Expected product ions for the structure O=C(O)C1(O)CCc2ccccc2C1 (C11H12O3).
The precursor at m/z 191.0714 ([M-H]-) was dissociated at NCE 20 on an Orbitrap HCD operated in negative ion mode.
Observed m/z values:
Mass & Rel. Int. & annotation \\
129.071 & 5.1 & C10H9- \\
145.066 & 6.5 & C10H9O- \\
173.060 & 100.0 & C11H9O2- \\
191.071 & 55.5 & C11H11O3- \\
